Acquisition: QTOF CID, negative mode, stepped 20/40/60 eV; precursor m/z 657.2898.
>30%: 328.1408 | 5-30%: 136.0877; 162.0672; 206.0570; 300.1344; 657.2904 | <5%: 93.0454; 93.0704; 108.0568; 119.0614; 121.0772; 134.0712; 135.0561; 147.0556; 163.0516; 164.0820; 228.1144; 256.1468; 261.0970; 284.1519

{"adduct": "[2M-H]-", "neutral_mass": "329.1488", "formula": "C16H19N5O3", "precursor_ion": "C32H37N10O6-", "fragments": "328.1408 C16H18N5O3-, 300.1344 C16H18N3O3-, 206.0570 C9H8N3O3-", "groups": "carboxylic acid; amide; pyrazole; alkyne", "smiles": "C#CCCC1(CCC(=O)NC2CCCn3nc(C(=O)O)cc32)N=N1", "name": "4-{3-[3-(but-3-yn-1-yl)-3H-diazirin-3-yl]propanamido}-4H,5H,6H,7H-pyrazolo[1,5-a]pyridine-2-carboxylic acid"}
